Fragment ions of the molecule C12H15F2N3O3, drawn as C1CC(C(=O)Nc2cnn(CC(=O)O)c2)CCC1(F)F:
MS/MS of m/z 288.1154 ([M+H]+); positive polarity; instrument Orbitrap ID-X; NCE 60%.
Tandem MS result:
69.044;10(C3H5N2+) 79.054;41(C6H7+) 95.049;5(C6H7O+) 96.055;18(C4H6N3+)
99.060;100(C6H8F+) 150.066;13(C7H8N3O+) 222.104;5
